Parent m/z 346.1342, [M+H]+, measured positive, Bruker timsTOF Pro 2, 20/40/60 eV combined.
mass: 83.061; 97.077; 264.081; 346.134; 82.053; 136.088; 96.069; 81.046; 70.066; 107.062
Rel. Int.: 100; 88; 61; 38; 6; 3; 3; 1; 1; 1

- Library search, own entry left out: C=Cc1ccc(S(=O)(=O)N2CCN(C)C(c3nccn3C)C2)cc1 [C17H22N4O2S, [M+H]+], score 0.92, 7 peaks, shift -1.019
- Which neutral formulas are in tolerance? C16H19N5O2S (+2.8 ppm), C13H25F2NO3S2 (+7.3 ppm), C20H21ClFNO (-7.7 ppm), C13H20F5N3S (-8.4 ppm); 68 CHNOPSFCl formulas within 10 ppm
- Molecular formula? C16H19N5O2S
- Assigned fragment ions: 264.081 C12H14N3O2S+; 97.077 C5H9N2+; 83.061 C4H7N2+
- Structure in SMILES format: CN1CCN(S(=O)(=O)c2cccc(C#N)c2)CC1c1nccn1C
- Identity: 3-{[4-methyl-3-(1-methyl-1H-imidazol-2-yl)piperazin-1-yl]sulfonyl}benzonitrile
